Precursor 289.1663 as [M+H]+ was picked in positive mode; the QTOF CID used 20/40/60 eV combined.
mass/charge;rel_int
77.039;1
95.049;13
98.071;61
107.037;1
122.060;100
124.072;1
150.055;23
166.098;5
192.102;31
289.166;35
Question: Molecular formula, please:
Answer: C15H20N4O2
Question: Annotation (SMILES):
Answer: COc1ccc(NC(=O)CC(C)n2nc(C)nc2C)cc1
